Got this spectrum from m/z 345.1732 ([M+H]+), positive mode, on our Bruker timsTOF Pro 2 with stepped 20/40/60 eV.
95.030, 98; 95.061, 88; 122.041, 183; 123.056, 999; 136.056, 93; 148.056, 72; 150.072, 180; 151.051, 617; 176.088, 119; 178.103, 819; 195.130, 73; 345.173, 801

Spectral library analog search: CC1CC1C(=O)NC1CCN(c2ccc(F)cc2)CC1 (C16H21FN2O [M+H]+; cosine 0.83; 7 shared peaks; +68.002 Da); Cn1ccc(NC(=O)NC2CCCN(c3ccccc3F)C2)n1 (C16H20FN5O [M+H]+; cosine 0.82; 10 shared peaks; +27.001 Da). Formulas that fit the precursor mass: C20H25ClN2O (+1.1 ppm), C9H23F2N8O2P (+2.8 ppm), C18H21FN4O2 (+3.1 ppm); 52 CHNOPSFCl formulas within 10 ppm. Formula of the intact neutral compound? C18H21FN4O2. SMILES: Cc1ccc(=O)n(CC(=O)NC2CCCN(c3cccc(F)c3)C2)n1. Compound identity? N-[1-(3-fluorophenyl)piperidin-3-yl]-2-(3-methyl-6-oxo-1,6-dihydropyridazin-1-yl)acetamide.
